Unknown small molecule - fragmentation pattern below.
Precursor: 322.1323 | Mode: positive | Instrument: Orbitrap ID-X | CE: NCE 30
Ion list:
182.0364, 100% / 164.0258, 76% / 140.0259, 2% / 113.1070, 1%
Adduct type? [M+H]+. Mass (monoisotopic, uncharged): 321.1244. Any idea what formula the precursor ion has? C16H21ClN3O2+. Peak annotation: 182.0364 C9H9ClNO+, 164.0258 C9H7ClN+. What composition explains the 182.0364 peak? C9H9ClNO+. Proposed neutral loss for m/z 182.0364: C7H12N2O. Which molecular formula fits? C16H20ClN3O2. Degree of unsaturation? 8. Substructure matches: amide; lactam; aniline nitrogen; benzene ring; piperazine; aryl chloride. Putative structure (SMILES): CCNc1ccc(Cl)cc1C(=O)N1CCN(C2CC2)C(=O)C1.
